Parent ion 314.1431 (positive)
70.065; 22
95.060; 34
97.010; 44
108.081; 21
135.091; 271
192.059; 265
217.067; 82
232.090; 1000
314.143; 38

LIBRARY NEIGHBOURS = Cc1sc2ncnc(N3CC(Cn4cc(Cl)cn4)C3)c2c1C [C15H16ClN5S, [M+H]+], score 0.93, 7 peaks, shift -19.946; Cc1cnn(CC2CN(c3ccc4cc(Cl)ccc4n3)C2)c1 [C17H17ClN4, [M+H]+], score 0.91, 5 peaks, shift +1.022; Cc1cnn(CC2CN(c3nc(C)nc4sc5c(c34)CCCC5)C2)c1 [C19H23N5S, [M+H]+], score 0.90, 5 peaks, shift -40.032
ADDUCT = [M+H]+
NEUTRAL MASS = 313.1361
FORMULA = C16H19N5S
PRECURSOR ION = C16H20N5S+
SMILES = c12cc(CC)sc1ncnc2N1CC(Cn2cc(C)cn2)C1
INSTRUMENT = Orbitrap ID-X
COLLISION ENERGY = NCE 45%
